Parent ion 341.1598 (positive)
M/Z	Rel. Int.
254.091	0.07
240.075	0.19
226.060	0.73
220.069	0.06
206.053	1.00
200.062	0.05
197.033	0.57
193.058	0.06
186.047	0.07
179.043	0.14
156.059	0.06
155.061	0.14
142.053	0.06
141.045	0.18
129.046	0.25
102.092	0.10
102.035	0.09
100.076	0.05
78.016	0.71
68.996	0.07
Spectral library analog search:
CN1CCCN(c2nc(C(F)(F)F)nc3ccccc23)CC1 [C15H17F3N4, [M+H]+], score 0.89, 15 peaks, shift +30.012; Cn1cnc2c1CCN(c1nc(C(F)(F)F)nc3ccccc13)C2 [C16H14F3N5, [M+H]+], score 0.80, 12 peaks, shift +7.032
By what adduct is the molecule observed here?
[M+H]+
Neutral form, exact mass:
340.1511
State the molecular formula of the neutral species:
C16H19F3N4O
What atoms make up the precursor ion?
C16H20F3N4O+
Which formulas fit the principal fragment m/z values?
254.091 C12H11F3N3+; 240.075 C11H9F3N3+; 226.060 C10H7F3N3+; 220.069 C11H8F2N3+; 197.033 C9H4F3N2+; 142.053 C9H6N2+; 102.092 C5H12NO+; 68.996 CF3+
Neutral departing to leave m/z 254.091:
C4H9NO
Please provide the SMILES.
OCCN1CCCN(c2nc(C(F)(F)F)nc3ccccc23)CC1
Structure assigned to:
2-{4-[2-(trifluoromethyl)quinazolin-4-yl]-1,4-diazepan-1-yl}ethan-1-ol
Instrument:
Bruker timsTOF Pro 2
CE:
60 eV
